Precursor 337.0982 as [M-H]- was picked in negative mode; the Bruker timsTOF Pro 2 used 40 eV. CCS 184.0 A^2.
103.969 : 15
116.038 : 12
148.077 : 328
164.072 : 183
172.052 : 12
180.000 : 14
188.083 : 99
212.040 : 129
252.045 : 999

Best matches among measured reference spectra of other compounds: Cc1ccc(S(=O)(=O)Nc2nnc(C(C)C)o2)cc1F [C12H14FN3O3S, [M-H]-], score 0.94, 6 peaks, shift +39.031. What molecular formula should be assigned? C14H18N4O4S. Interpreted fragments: 252.045 C10H10N3O3S-, 212.040 C9H10NO3S-, 148.077 C9H10NO-. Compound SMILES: CCCc1nnc(NS(=O)(=O)c2ccc(C(=O)N(C)C)cc2)o1. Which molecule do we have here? N,N-dimethyl-4-[(5-propyl-1,3,4-oxadiazol-2-yl)sulfamoyl]benzamide.
